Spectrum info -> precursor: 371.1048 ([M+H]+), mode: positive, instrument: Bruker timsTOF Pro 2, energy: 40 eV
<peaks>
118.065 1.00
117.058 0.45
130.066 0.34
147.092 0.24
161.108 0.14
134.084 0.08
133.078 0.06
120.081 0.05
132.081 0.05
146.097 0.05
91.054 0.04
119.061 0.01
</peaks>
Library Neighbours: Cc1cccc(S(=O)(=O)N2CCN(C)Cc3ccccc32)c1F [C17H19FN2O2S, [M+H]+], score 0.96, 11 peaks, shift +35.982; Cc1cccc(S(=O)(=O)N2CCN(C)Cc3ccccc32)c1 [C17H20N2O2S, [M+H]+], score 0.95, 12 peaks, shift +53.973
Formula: C17H17F3N2O2S
Precursor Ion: C17H18F3N2O2S+
Fragments: 161.108 C10H13N2+; 132.081 C9H10N+; 130.066 C9H8N+; 120.081 C8H10N+; 118.065 C8H8N+; 117.058 C8H7N+; 91.054 C7H7+
Groups: tertiary amine, aniline nitrogen, sulfonamide, benzene ring, trifluoromethyl
Smiles: CN1CCN(S(=O)(=O)c2ccccc2C(F)(F)F)c2ccccc2C1
